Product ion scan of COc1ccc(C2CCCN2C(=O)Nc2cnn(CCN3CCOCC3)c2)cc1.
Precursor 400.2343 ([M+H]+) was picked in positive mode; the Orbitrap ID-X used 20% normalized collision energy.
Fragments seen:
MZ = [70.065,114.091,178.123,223.119,292.177,400.234];
rel = [6.0,58.4,2.3,27.8,12.3,100.0];
